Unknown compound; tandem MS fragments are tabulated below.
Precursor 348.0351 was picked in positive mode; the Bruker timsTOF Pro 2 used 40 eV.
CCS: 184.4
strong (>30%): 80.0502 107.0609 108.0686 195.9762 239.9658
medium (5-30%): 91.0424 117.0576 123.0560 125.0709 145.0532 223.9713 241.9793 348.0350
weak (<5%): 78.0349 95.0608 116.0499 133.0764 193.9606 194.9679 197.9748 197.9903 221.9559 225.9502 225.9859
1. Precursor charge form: [M+H]+
2. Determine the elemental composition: C15H14BrN3O2
3. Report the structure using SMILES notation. O=C(Nc1cc(CO)ccn1)c1cc(Br)cnc1C1CC1
4. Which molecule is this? 5-bromo-2-cyclopropyl-N-[4-(hydroxymethyl)pyridin-2-yl]pyridine-3-carboxamide
